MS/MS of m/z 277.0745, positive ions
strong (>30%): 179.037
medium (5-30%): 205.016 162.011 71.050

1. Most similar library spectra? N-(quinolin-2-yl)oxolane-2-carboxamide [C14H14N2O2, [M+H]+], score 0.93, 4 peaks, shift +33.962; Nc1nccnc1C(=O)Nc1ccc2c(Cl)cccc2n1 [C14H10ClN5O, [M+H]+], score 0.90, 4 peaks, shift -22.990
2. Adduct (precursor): [M+H]+
3. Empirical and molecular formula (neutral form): C14H13ClN2O2
4. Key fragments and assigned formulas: 205.016 C10H6ClN2O+; 179.037 C9H8ClN2+; 162.011 C9H5ClN+; 71.050 C4H7O+
5. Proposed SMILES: C(=O)(Nc1cc(Cl)c2ccccc2n1)C1CCCO1
6. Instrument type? Bruker timsTOF Pro 2
7. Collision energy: 40 eV
8. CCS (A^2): 159.9
